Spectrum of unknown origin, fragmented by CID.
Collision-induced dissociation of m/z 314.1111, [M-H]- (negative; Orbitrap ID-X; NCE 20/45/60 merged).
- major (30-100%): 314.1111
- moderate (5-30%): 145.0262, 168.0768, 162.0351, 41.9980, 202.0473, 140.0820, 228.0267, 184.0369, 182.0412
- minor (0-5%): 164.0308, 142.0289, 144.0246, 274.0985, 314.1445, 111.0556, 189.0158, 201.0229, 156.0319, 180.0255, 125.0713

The [M-H]- assignment implies a neutral mass of 314.1111 + 1.0073 = 315.1184 Da.
The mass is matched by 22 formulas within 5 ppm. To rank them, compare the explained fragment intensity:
C14H16F3N3O2 -3.4 ppm, 98%
C12H13N9O2 -2.7 ppm, 79%
C9H22N3O7P -3.7 ppm, 64%
Fragment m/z 164.0308 (C9H4F2N-) is derivable from C14H16F3N3O2 only; C12H13N9O2 lacks the atoms for it.
The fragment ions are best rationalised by C14H16F3N3O2 (delta -3.4 ppm, RDBE 7).
Fragment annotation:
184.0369 C9H5F3N-, loss of C5H10N2O2
168.0768 C7H10N3O2-, loss of C7H5F3
145.0262 C7H4F3-, loss of C7H11N3O2
140.0820 C6H10N3O-, loss of C8H5F3O
41.9980 CNO-, loss of C13H15F3N2O; cyanate
Possible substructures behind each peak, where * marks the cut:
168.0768 *C(=O)NCC(=O)NC1CCNC1
145.0262 *c1cccc(C(F)(F)F)c1
140.0820 *NCC(=O)NC1CCNC1
Structure: O=C(CNC(=O)c1cccc(C(F)(F)F)c1)NC1CCNC1 (C14H16F3N3O2).
